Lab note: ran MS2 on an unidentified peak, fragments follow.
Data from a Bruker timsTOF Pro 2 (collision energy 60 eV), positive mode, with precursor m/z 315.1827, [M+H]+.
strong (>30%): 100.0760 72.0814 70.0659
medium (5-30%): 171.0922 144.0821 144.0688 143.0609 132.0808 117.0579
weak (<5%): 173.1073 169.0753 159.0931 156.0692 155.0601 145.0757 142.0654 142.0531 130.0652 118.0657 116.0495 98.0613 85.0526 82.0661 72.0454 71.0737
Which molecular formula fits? C17H22N4O2
Which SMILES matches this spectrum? CN1CCOC(C(=O)N2CCC(C#N)(c3ccccn3)CC2)C1
